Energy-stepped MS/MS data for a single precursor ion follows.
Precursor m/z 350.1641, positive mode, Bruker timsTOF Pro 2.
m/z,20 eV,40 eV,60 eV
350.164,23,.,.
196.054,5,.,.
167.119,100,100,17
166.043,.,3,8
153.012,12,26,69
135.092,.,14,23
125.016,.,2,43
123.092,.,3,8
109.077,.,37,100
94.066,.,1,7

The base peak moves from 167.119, C9H15N2O+, at the lowest energy to 109.077, C6H9N2+, at the highest.
Precursor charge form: [M+H]+. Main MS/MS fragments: 167.119 C9H15N2O+; 153.012 C8H6ClO+; 135.092 C8H11N2+; 125.016 C7H6Cl+; 109.077 C6H9N2+. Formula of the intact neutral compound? C18H24ClN3O2. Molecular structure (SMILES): COCCn1nc(C)c(CN(C)C(=O)c2ccc(C)cc2Cl)c1C. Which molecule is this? 2-chloro-N-{[1-(2-methoxyethyl)-3,5-dimethyl-1H-pyrazol-4-yl]methyl}-N,4-dimethylbenzamide.
